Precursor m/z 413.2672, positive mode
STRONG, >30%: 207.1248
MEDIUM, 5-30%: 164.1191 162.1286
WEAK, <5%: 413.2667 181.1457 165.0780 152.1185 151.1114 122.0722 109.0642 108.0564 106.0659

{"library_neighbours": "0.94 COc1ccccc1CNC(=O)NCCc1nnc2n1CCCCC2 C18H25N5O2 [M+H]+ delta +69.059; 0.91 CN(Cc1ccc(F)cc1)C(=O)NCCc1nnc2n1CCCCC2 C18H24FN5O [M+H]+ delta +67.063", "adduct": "[M+H]+", "formula": "C22H32N6O2", "name": "N,N-diethyl-2-phenyl-2-{[(2-{5H,6H,7H,8H,9H-[1,2,4]triazolo[4,3-a]azepin-3-yl}ethyl)carbamoyl]amino}acetamide", "smiles": "CCN(CC)C(=O)C(NC(=O)NCCc1nnc2n1CCCCC2)c1ccccc1", "instrument": "Bruker timsTOF Pro 2", "collision_energy": "stepped 20/40/60 eV", "ccs": "201.4"}
